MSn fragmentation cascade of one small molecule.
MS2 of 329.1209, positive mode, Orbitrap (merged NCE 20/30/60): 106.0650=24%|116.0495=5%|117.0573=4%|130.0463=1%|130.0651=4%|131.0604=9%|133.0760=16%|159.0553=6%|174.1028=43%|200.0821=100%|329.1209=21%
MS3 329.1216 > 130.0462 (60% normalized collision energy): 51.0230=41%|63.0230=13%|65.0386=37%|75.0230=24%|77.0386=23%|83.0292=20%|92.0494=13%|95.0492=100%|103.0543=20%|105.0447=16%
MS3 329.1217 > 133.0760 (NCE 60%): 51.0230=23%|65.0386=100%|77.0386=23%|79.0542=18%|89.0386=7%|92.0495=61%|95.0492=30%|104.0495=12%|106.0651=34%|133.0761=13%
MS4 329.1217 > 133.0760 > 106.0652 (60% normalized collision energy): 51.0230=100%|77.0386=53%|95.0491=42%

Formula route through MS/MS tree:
C17H15F2N4O+ -(C11H9N3O)-> C6H6F2N+
{"adduct": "[M+H]+", "formula": "C17H14F2N4O", "class": "Azoles / Pyrazoles", "smiles": "Fc1ccc(NC(=O)Nc2cc(C)nn2-c2ccccc2)cc1F"}
